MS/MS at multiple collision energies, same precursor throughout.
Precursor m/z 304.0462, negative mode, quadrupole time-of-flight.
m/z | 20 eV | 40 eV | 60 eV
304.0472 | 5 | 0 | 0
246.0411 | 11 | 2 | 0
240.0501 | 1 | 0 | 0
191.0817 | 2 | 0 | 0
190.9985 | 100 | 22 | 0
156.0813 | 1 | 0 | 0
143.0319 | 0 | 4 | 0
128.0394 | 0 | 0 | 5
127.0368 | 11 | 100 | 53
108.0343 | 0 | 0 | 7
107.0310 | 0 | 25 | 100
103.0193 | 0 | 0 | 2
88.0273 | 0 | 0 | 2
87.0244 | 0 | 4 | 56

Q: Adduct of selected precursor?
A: [M-H]-
Q: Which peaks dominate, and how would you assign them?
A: 246.0411 C10H10F2NO2S-; 190.9985 C7H5F2O2S-; 127.0368 C7H5F2-; 87.0244 C7H3-
Q: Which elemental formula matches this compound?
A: C12H13F2NO4S
Q: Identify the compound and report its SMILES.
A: C=CCN(CC(=O)O)S(=O)(=O)c1cccc(C(F)F)c1
